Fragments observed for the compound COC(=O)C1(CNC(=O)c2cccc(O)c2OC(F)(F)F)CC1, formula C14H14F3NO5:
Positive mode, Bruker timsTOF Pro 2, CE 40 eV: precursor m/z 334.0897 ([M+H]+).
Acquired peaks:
> 30 % at m/z 205.0117.
5–30 % at m/z 83.0300 / 111.0246 / 139.0195.
≤ 5 % at m/z 119.0131.
CCS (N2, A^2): 165.4
